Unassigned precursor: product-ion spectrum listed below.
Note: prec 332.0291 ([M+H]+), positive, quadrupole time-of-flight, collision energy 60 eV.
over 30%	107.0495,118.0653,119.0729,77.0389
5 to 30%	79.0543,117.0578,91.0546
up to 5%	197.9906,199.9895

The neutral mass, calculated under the [M+H]+ assumption, is 332.0291 - 1.0073 = 331.0218 Da.
The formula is C16H14BrNO2 (+3.1 ppm, RDBE 10).
Breaking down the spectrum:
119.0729 C8H9N+, loss of C8H6BrO2
118.0653 C8H8N+, loss of C8H7BrO2
117.0578 C8H7N+, loss of C8H8BrO2
107.0495 C7H7O+, loss of C9H8BrNO
91.0546 C7H7+, loss of C9H8BrNO2; benzyl/tropylium
79.0543 C6H7+, loss of C10H8BrNO2
77.0389 C6H5+, loss of C10H10BrNO2; phenyl
Cleavage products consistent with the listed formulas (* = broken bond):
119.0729 *c1ccc2c(c1)CCN2*
118.0653 *c1ccc2c(c1)CCN2*
117.0578 *c1ccc2c(c1)CCN2*
107.0495 *Cc1cccc(O)c1
Record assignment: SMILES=O=C(Cc1cccc(O)c1)N1CCc2cc(Br)ccc21; formula=C16H14BrNO2
